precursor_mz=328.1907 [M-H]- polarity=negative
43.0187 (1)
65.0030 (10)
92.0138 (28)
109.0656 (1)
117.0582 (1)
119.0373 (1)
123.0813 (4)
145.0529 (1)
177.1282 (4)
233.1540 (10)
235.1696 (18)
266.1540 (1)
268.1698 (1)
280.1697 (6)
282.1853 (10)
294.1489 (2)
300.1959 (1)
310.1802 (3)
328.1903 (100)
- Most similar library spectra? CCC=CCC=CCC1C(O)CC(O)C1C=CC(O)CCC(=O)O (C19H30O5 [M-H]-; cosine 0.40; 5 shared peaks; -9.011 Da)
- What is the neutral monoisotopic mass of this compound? 329.1991
- Formula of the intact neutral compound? C20H27NO3
- Identify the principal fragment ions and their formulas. 235.1696 C15H23O2-; 233.1540 C15H21O2-; 92.0138 C5H2NO-
- Proposed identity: Trilostane
- Give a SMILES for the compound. OC1=C(C#N)CC2(C)C3CCC4(C)C(O)CCC4C3CCC23OC13
- Instrument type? Orbitrap ID-X, MSn scans merged into one pseudo-MS2
- Collision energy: NCE 20/40/45/60 merged
